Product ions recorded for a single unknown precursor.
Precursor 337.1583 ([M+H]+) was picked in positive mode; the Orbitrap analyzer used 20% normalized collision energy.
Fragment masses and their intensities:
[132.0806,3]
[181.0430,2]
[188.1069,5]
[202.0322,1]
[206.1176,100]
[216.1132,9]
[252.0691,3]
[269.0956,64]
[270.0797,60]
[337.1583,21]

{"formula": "C17H24N2O3S", "smiles": "CCC(=O)N1CCc2cc(C)c(S(=O)(=O)NC3CCCC3)cc21", "name": "N-CYCLOPENTYL-5-METHYL-1-PROPANOYL-2,3-DIHYDRO-1H-INDOLE-6-SULFONAMIDE"}
